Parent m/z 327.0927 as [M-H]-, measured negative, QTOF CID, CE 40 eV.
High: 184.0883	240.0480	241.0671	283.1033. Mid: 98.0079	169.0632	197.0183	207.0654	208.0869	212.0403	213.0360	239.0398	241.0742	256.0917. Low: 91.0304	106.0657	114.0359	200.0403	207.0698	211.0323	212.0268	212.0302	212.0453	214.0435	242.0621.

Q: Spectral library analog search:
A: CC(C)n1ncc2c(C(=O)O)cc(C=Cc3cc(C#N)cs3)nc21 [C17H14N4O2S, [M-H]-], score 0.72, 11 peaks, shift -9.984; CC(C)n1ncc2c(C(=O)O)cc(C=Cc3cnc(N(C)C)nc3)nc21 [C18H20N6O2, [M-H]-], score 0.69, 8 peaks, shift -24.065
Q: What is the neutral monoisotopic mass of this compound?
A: 328.0994
Q: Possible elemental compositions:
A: C16H16N4O2S (+1.8 ppm), C13H15ClF2N6 (-4.6 ppm), C17H17N2O3P (+7.0 ppm); 73 CHNOPSFCl formulas within 10 ppm
Q: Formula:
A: C16H16N4O2S
Q: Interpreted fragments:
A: 283.1033 C15H15N4S-, 239.0398 C12H7N4S-, 184.0883 C11H10N3-, 98.0079 C4H4NS-
Q: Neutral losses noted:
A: CO2 (carbon dioxide) to 283.1033
Q: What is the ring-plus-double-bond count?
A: 11
Q: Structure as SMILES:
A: Cc1cnc(C=Cc2cc(C(=O)O)c3cnn(C(C)C)c3n2)s1
